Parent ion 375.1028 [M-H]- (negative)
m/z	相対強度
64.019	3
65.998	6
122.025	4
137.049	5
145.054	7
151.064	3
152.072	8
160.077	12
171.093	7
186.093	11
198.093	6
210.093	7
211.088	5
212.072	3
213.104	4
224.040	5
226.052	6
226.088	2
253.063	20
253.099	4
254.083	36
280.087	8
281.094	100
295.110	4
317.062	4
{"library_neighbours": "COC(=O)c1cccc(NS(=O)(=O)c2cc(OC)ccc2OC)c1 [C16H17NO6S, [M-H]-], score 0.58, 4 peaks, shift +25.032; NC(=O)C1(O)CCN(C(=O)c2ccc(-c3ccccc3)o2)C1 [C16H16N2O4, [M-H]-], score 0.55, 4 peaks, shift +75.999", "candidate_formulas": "C18H18ClFN4O2 (-0.4 ppm), C19H22ClN2O2P (-1.8 ppm), C18H20N2O5S (+2.1 ppm), C21H17ClN4O (+2.6 ppm), C15H24ClF3O3S (+3.7 ppm); 68 CHNOPSFCl formulas within 5 ppm", "formula": "C18H20N2O5S", "fragments": "317.062 C15H13N2O4S-; 224.040 C10H10NO3S-; 160.077 C10H10NO-; 152.072 C8H10NO2-; 151.064 C8H9NO2-; 145.054 C9H7NO-; 137.049 C7H7NO2-; 64.019 C4H2N-", "groups": "lactam, methoxy, aniline nitrogen, sulfonamide, benzene ring", "smiles": "COc1cc(NS(=O)(=O)c2ccc3c(c2)CCCC(=O)N3)cc(OC)c1", "instrument": "Orbitrap ID-X", "collision_energy": "60% (normalized)"}
